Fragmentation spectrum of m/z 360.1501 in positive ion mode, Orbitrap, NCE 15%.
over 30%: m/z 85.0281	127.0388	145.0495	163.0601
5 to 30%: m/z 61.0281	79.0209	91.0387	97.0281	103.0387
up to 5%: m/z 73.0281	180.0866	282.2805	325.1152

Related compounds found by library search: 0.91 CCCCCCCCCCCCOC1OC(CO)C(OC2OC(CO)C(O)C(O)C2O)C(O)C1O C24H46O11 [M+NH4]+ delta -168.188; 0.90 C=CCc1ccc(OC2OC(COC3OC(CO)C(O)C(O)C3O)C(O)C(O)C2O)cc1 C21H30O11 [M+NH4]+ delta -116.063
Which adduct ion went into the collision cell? [M+NH4]+
Based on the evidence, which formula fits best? C12H22O11
Precursor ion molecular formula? C12H26NO11+
Major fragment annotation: 163.0601 C6H11O5+, 145.0495 C6H9O4+, 85.0281 C4H5O2+
What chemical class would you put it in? Lipids and lipid-like molecules > Fatty Acyls > Fatty acyl glycosides
Structure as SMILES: O=CC(O)C(O)C(O)C(O)COC1OC(CO)C(O)C(O)C1O
Q: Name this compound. Melibiose, pure
